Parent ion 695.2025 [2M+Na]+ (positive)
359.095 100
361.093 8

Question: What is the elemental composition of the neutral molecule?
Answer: C15H17FN4O2S
Question: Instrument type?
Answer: Bruker timsTOF Pro 2
Question: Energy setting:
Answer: 40 eV
Question: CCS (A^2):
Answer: 246.4
